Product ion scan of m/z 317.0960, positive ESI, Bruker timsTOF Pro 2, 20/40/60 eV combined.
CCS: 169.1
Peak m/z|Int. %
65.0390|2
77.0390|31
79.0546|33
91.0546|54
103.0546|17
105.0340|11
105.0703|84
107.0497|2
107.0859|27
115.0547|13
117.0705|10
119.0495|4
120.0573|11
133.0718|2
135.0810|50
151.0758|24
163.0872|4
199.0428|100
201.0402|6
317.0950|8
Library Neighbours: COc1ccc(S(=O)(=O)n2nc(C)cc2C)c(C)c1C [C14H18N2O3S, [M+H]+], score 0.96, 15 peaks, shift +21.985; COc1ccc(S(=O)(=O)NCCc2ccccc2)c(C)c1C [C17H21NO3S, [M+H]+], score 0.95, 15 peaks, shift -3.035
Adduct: [M+H]+
Formula: C16H16N2O3S
Groups: methoxy; benzene ring; imidazole
Smiles: COc1ccc(S(=O)(=O)n2cnc3ccccc32)c(C)c1C
